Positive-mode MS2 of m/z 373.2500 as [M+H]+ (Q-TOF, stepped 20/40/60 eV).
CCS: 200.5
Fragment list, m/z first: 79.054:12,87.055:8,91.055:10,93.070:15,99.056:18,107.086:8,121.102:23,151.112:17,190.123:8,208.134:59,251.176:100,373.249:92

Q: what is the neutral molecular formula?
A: C22H32N2O3
Q: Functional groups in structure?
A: urea; benzene ring; pyrrolidine
Q: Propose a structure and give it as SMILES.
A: C1CC2C(C1)C1(CCOCC1)CN2C(=O)NCCOc1cc(C)cc(C)c1
